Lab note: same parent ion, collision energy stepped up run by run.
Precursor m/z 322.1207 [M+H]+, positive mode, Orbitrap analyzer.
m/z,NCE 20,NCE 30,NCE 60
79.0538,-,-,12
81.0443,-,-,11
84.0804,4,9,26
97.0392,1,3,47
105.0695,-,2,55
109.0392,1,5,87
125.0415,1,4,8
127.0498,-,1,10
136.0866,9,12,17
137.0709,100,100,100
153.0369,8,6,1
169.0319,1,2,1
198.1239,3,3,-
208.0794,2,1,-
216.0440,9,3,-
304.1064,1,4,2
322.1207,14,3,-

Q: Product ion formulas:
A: 137.0709 C7H9N2O+; 136.0866 C7H10N3+; 109.0392 C5H5N2O+; 105.0695 C8H9+; 97.0392 C4H5N2O+; 81.0443 C4H5N2+
Q: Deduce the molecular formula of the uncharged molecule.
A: C15H19N3O3S
Q: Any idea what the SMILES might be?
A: Cc1ccc(S(=O)(=O)NCCCn2ncccc2=O)c(C)c1
